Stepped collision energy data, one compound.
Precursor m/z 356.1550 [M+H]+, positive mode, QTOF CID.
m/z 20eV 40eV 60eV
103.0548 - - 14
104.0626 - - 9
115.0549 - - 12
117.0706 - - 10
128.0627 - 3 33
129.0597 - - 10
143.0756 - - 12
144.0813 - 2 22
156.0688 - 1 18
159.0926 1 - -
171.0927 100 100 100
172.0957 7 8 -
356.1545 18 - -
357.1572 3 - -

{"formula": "C18H21N5OS", "smiles": "Cc1cc(-n2cccn2)ccc1CNc1nc(C2CCOCC2)ns1"}
